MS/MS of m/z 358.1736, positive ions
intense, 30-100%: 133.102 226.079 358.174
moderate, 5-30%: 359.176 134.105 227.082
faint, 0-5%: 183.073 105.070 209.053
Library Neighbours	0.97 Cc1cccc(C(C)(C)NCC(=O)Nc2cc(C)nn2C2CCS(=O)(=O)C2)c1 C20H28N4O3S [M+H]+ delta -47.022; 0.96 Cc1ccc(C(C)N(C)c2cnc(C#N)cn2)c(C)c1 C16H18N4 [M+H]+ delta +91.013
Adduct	[M+H]+
Formula	C20H21F2N3O
Fragments	226.079 C10H10F2N3O+; 183.073 C9H9F2N2+; 133.102 C10H13+
Smiles	CCc1ccc(C(C)NC(=O)c2ccc3c(c2)nc(C(F)F)n3C)cc1
Instrument	Bruker timsTOF Pro 2
Collision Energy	20 eV
Ccs	191.7
